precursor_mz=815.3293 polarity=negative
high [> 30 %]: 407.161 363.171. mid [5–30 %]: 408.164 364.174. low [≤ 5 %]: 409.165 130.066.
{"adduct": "[2M-H]-", "formula": "C23H24N2O5", "groups": "carboxylic acid; amide; methoxy; benzene ring; indole", "smiles": "COc1cc2c(cc1OC)C(CC(=O)O)N(C(=O)c1cc3ccccc3n1C)CC2", "instrument": "Bruker timsTOF Pro 2", "collision_energy": "40 eV", "ccs": "271.1"}
